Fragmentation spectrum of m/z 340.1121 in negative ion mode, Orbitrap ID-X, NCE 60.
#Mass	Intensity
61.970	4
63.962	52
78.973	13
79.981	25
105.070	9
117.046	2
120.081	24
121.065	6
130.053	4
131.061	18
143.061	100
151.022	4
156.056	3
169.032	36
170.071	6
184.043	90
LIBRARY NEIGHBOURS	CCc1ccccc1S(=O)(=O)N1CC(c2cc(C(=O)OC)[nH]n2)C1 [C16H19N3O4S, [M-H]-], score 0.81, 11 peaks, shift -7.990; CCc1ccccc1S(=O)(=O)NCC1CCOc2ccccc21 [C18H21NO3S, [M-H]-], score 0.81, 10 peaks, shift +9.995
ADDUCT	[M-H]-
NEUTRAL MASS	341.1198
FORMULA	C18H19N3O2S
GROUPS	sulfonamide; benzene ring; imidazole
SMILES	c1c(C)ccc(C)c1S(=O)(=O)N1CC(c2nc3ccccc3[nH]2)C1
